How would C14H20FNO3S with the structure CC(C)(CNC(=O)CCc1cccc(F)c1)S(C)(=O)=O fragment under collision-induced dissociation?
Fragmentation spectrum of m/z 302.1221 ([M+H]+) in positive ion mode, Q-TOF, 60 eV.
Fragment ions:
- MAJOR: 103.0553 109.0460 [C7H6F+] 123.0614 [C8H8F+]
- MODERATE: 77.0398 72.0820 [C4H10N+]
- MINOR: 83.0301 102.0473 97.0455 [C6H6F+] 121.0457 [C8H6F+] 101.0393
CCS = 162.3
